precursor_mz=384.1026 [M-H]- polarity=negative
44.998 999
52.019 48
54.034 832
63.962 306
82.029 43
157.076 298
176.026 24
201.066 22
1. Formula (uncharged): C19H19N3O4S
2. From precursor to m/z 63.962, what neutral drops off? C19H18N3O2
3. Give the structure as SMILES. Cn1nc(-c2ccccc2)cc1C(=O)N1CC(S(=O)(=O)Cc2ccco2)C1
4. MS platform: Orbitrap ID-X
5. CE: NCE 60%
